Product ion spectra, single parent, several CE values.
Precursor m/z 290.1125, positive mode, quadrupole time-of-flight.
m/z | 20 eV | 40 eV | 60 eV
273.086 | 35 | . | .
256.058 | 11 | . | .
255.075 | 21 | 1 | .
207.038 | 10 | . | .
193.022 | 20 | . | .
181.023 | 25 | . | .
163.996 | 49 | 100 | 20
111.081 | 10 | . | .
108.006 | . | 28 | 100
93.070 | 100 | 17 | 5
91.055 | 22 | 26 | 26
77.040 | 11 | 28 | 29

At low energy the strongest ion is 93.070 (C7H9+), but at high energy 108.006 (C3HF3N+) outgrows it.
In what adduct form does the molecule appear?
[M+H]+
Give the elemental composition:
C12H14F3N3O2
Give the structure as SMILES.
NC1CC(NC(=O)c2coc(C(F)(F)F)n2)C12CCC2
